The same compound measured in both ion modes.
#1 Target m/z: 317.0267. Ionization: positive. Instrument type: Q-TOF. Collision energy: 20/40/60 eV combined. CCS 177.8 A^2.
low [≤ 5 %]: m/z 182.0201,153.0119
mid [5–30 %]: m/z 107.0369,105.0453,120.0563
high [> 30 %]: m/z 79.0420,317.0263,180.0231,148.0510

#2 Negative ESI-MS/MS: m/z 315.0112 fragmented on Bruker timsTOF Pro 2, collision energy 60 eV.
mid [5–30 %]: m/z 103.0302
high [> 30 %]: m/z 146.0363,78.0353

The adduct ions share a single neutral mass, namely 316.0194 from 317.0267 as [M+H]+, 316.0185 from 315.0112 as [M-H]-.
From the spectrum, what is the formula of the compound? C14H9ClN4OS. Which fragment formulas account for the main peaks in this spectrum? from the [M-H]- precursor, 103.0302 C6H3N2-, 78.0353 C5H4N-. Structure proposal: s1nc(-c2cccc(Cl)c2)nc1NC(=O)c1ccncc1.
